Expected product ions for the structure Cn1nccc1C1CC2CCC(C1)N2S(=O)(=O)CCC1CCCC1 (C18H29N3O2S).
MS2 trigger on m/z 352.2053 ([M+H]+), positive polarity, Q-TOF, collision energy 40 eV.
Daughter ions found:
(82.0657,3) [C5H8N+]
(83.0609,3) [C4H7N2+]
(93.0704,2) [C7H9+]
(95.0612,3) [C5H7N2+]
(96.0688,4) [C5H8N2+]
(97.1016,2) [C7H13+]
(109.0765,6) [C6H9N2+]
(110.0841,6) [C6H10N2+]
(110.0970,15) [C7H12N+]
(123.0921,80) [C7H11N2+]
(192.1499,11) [C11H18N3+]
(270.1526,2) [C14H24NO2S+]
(352.2059,100) [C18H30N3O2S+]
